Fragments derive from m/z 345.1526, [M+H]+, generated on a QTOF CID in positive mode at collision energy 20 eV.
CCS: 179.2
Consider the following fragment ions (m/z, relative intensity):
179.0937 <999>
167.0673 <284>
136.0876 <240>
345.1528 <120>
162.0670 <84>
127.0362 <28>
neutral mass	344.1449
candidate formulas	C18H18F2N4O (+1.3 ppm), C11H29N4O2PS2 (-4.7 ppm), C17H20N4O4 (-9.1 ppm); 67 CHNOPSFCl formulas within 10 ppm
formula	C18H18F2N4O
name	1-(6-cyclopropylpyridazin-3-yl)-3-[1-(2,6-difluorophenyl)cyclobutyl]urea
smiles	O=C(Nc1ccc(C2CC2)nn1)NC1(c2c(F)cccc2F)CCC1
